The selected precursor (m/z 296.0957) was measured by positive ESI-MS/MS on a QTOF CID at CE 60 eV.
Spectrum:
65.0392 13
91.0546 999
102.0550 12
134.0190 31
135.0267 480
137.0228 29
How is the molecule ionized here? [M+H]+
Assigned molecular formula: C14H17NO4S
Connectivity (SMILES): COCCN(CC(=O)O)C(=O)C1CSc2ccccc21
